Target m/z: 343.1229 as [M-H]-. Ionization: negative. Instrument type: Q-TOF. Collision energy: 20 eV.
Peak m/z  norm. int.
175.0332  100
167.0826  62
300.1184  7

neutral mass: 344.1307
formula: C17H20N4O2S
fragments: 300.1184 C16H18N3OS-, 175.0332 C9H7N2S-, 167.0826 C8H11N2O2-
rdbe: 10
smiles: NC(=O)C1CCCCC1NC(=O)Nc1nc(-c2ccccc2)cs1
